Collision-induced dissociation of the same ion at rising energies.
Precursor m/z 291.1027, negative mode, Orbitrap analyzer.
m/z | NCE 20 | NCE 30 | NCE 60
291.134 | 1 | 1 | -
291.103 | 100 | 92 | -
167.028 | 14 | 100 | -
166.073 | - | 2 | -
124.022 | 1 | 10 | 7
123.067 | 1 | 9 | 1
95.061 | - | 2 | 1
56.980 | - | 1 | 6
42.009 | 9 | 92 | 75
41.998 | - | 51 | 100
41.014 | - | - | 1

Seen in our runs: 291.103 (C12H15N6OS-) tops the low-energy scan, 41.998 (CNO-) tops the high-energy scan.
Question: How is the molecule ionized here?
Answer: [M-H]-
Question: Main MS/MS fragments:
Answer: 167.028 C7H7N2OS-, 124.022 C6H6NS-, 41.998 CNO-
Question: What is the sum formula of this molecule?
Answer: C12H16N6OS
Question: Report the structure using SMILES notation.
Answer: CC(C)C(NC(=O)c1csc(C2CC2)n1)c1nn[nH]n1
